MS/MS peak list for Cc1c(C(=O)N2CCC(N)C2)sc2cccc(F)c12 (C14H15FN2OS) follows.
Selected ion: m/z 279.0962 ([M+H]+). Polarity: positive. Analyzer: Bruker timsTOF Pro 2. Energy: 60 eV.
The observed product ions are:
strong (>30%): 145.0118 165.0182
medium (5-30%): 101.0397 121.0457 133.0459 193.0129
weak (<5%): 68.9802 139.0022
